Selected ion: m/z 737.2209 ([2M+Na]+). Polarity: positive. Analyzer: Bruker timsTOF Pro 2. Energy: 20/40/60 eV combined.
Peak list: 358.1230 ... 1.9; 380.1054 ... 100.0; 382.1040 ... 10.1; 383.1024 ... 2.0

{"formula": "C18H19N3O3S"}
